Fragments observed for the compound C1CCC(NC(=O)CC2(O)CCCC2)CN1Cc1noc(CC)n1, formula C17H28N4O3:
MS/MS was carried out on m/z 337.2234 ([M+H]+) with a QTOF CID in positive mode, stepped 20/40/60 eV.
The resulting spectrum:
# | m/z | rel. int. | label
:-: | :-: | :-: | :-:
1 | 96.0810 | 100.0 | C6H10N+
2 | 138.1032 | 7.8 | C7H12N3+
3 | 139.0871 | 9.2 | C7H11N2O+
4 | 194.1293 | 10.4 | C10H16N3O+
5 | 221.1656 | 51.0 | C13H21N2O+
6 | 239.1759 | 31.1 | C13H23N2O2+
7 | 319.2132 | 34.6 | C17H27N4O2+
8 | 337.2240 | 68.7 | C17H29N4O3+
